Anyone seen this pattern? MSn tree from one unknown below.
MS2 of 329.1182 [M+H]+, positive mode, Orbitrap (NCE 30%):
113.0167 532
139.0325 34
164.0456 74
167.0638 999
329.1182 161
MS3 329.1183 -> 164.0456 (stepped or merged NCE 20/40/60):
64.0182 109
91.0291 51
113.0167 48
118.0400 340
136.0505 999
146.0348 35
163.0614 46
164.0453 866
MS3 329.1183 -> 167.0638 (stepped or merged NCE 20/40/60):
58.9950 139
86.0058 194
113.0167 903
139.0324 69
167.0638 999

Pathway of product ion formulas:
C15H17N6OS+ -(C7H6N4O)-> C8H11N2S+
- Molecular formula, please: C15H16N6OS
- SMILES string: O=C(NC1CCN(c2nccs2)CC1)c1ccc2[nH]cnc2n1
